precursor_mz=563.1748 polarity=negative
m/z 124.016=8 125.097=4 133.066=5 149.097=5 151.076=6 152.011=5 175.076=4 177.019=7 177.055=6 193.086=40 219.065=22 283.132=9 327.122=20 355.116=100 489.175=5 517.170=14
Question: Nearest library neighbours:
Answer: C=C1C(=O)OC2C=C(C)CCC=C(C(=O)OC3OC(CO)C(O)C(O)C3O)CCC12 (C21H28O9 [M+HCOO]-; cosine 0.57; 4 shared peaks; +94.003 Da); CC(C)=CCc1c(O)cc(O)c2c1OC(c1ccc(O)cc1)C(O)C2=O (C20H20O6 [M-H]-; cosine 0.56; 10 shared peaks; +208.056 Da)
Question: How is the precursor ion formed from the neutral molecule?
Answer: [M+HCOO]-
Question: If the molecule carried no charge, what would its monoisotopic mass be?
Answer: 518.1788
Question: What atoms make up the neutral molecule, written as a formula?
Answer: C26H30O11
Question: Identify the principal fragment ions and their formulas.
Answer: 517.170 C26H29O11-; 355.116 C20H19O6-; 327.122 C19H19O5-; 219.065 C12H11O4-; 193.086 C11H13O3-
Question: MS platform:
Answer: Orbitrap ID-X
Question: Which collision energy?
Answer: NCE 15/20/60 merged
